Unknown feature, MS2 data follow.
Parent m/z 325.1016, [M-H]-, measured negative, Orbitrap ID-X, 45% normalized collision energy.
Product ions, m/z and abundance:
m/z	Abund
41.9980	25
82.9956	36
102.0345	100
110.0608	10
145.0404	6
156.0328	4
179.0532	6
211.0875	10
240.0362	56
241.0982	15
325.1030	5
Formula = C18H18N2O2S
Smiles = N#Cc1cccc(C(=O)NC(c2cccs2)C2CCOCC2)c1
